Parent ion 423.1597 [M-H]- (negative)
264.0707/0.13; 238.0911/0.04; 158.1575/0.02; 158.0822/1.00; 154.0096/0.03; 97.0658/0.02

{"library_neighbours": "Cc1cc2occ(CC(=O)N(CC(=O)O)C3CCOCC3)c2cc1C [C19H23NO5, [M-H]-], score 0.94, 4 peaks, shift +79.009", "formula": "C20H28N2O6S", "smiles": "O=C(O)CC1(NC(=O)Cc2ccc(S(=O)(=O)N3CCCCC3)cc2)CCOCC1", "name": "2-(4-{2-[4-(piperidine-1-sulfonyl)phenyl]acetamido}oxan-4-yl)acetic acid", "instrument": "Bruker timsTOF Pro 2", "collision_energy": "40 eV", "ccs": "193.4"}
